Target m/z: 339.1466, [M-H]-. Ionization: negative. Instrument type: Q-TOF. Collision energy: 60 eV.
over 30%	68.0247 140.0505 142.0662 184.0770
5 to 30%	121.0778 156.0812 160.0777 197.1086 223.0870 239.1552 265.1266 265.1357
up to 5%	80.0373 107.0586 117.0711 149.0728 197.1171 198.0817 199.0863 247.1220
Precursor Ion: C18H19N4O3-
Formula: C18H20N4O3
Smiles: O=C(NC1CC(C(=O)O)CC1n1ccnn1)c1ccc2c(c1)CCC2
